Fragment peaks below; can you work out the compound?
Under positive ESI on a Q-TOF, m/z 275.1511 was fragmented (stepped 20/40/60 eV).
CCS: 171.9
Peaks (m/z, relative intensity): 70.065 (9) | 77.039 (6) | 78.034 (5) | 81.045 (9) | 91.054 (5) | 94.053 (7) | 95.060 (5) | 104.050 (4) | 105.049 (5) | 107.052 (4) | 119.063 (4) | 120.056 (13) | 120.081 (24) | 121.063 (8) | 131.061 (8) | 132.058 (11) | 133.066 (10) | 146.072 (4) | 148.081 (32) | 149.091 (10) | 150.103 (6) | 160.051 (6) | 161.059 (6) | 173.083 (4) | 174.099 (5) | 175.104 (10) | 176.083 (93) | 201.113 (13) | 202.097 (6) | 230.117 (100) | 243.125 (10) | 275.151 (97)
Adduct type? [M+H]+. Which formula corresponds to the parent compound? C14H18N4O2. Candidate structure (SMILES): C#CC(COC)NC(=O)c1ccc(N2CCCC2)nn1.
